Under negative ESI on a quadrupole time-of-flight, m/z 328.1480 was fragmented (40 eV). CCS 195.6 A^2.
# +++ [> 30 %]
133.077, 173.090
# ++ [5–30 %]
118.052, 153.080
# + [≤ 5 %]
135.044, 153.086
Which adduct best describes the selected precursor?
[M-H]-
Formulas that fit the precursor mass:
C15H21F2N3O3 (+0.5 ppm), C18H23N3OS (-2.8 ppm), C21H19N3O (+7.5 ppm), C13H23N5O3S (+9.5 ppm); 40 CHNOPSFCl formulas within 10 ppm
What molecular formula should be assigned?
C15H21F2N3O3
m/z 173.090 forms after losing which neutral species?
C7H9NO3
Functional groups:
carboxylic acid; amide; piperidine; pyrazole
Resolved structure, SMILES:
CC(C)Cn1cc(C(F)F)c(C(=O)N2CCCC(C(=O)O)C2)n1
